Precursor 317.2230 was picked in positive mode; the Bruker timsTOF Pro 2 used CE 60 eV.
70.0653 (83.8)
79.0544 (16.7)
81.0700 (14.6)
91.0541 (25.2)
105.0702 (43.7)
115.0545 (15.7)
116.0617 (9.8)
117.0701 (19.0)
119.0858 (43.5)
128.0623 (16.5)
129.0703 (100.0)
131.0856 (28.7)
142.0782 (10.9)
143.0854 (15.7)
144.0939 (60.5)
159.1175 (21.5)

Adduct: [M+H]+
Neutral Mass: 316.2151
Formula: C19H28N2O2
Smiles: Cc1cccc(C2CCCN2C(=O)NC2CCC(O)CC2)c1C
